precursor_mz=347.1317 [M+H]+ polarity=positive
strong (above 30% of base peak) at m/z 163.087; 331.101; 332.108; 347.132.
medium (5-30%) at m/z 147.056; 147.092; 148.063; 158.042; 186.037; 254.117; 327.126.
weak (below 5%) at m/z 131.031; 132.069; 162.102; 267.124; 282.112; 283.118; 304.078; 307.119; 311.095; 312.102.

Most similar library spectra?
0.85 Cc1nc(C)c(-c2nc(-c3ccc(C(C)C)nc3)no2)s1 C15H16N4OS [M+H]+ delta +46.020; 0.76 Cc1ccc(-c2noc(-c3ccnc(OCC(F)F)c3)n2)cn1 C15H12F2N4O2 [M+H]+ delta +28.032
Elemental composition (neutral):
C17H16F2N4O2
Can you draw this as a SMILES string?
CC(C)c1ccc(-c2noc(-c3ccnc(OCC(F)F)c3)n2)cn1
Which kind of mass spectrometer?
Bruker timsTOF Pro 2
Energy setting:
40 eV
Collision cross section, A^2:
191.3
